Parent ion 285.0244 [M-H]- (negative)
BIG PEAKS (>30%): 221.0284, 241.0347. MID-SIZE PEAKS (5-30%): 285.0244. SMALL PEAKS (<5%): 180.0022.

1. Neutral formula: C12H9ClF2N2O2
2. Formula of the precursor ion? C12H8ClF2N2O2-
3. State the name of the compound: 1-(3-chlorophenyl)-5-(difluoromethyl)-3-methyl-1H-pyrazole-4-carboxylic acid
4. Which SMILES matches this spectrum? Cc1nn(-c2cccc(Cl)c2)c(C(F)F)c1C(=O)O
5. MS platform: Orbitrap ID-X
6. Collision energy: NCE 15%
